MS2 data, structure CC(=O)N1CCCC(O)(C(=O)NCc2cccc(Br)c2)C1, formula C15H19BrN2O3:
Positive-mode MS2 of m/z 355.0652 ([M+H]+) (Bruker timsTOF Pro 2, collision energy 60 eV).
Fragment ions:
strong (>30%): m/z 84.081 90.047 100.076 168.965
medium (5-30%): m/z 82.065 89.039 110.061
CCS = 173.0
